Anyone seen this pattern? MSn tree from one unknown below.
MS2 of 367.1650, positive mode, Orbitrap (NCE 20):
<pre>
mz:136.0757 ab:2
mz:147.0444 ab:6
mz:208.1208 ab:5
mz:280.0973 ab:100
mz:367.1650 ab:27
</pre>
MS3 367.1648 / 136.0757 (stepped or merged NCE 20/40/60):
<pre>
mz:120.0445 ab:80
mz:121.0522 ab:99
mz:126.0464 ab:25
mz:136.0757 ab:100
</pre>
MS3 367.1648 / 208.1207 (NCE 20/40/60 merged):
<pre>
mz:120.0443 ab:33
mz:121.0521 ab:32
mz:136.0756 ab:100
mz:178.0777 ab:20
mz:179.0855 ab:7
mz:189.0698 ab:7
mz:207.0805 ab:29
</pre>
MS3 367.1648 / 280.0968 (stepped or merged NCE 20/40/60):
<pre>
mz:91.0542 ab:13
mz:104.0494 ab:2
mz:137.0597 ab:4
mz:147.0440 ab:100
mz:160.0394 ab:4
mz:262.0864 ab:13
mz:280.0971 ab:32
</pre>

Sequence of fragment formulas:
C21H23N2O4+, minus C13H13NO3 gives C8H10NO+
C21H23N2O4+, minus C10H7O2 gives C11H16N2O2+
C21H23N2O4+, minus C4H9NO gives C17H14NO3+
1. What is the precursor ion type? [M+H]+
2. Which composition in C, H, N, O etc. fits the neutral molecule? C21H22N2O4
3. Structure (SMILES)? Cc1c(NC(=O)c2ccc3c(c2)CCO3)cccc1C(=O)N1CCOCC1
